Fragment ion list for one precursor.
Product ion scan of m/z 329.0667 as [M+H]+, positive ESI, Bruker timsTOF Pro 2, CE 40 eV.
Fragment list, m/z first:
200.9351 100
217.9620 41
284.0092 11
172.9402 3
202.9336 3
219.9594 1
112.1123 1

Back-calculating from [M+H]+, 329.0667 - 1.0073 yields a neutral mass of 328.0594 Da.
Elemental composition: C14H18BrFN2O, +2.3 ppm, RDBE 6.
How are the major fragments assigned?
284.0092 C12H12BrFNO+, loss of dimethylamine or ethylamine (C2H7N)
217.9620 C7H6BrFNO+, loss of C7H13N
200.9351 C7H3BrFO+, loss of C7H16N2
172.9402 C6H3BrF+, loss of C8H16N2O
Q: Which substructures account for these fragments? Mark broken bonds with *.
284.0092 *C1CCCC1NC(=O)c1cc(Br)ccc1F
217.9620 *NC(=O)c1cc(Br)ccc1F
200.9351 *C(=O)c1cc(Br)ccc1F
172.9402 *c1cc(Br)ccc1F
Conclusion: 5-bromo-N-[2-(dimethylamino)cyclopentyl]-2-fluorobenzamide, C14H18BrFN2O, CN(C)C1CCCC1NC(=O)c1cc(Br)ccc1F.
